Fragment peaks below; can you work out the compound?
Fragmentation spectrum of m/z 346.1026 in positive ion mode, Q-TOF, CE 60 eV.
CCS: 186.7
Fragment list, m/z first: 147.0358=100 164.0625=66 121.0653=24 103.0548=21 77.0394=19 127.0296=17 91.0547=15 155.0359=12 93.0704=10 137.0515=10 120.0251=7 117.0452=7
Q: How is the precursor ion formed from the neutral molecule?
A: [M+H]+
Q: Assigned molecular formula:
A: C17H16FN3O2S
Q: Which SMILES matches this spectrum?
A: CC(Nc1ncnc2c(F)cccc12)c1ccc(S(C)(=O)=O)cc1
